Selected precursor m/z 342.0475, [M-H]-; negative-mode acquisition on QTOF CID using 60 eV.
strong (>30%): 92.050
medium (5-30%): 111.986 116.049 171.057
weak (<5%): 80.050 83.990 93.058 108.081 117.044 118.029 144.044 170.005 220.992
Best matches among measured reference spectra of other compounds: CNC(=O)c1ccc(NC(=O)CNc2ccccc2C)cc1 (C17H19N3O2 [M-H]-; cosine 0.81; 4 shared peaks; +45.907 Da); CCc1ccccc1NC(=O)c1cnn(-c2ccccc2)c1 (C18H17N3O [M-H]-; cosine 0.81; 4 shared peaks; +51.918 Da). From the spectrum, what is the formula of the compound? C17H14ClN3OS. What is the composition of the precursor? C17H13ClN3OS-. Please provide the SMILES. c1cc(Cl)ccc1-c1ncc(CNC(=O)Cc2cccnc2)s1.
